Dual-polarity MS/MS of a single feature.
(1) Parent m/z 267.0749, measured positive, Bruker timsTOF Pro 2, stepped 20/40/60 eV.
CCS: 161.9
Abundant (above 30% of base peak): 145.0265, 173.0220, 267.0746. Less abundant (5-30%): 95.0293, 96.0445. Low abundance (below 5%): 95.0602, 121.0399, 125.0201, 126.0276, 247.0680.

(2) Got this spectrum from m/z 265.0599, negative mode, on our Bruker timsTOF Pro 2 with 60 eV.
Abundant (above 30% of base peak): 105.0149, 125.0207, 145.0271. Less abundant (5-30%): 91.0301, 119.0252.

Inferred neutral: 266.0676 from 267.0749 as [M+H]+; 266.0672 from 265.0599 as [M-H]-
formula: C13H9F3N2O
fragments: from the [M-H]- precursor, 145.0271 C7H4F3-, 125.0207 C7H3F2-, 119.0252 C6H3N2O-, 105.0149 C7H2F-, 91.0301 C5H3N2-
name: N-(pyridin-3-yl)-3-(trifluoromethyl)benzamide
smiles: O=C(Nc1cccnc1)c1cccc(C(F)(F)F)c1
